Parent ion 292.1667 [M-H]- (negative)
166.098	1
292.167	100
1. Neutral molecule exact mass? 293.1739
2. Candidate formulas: C15H23N3O3 (+0.1 ppm), C8H23N9OS (-2.2 ppm), C9H24N7O2P (+3.6 ppm); 6 CHNOPSFCl formulas within 5 ppm
3. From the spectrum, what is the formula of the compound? C15H23N3O3
4. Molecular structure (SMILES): CC1CC(C)C(C(=O)Nc2cc(C3CCCOC3)[nH]n2)O1
5. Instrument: Orbitrap ID-X
6. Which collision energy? 20% (normalized)
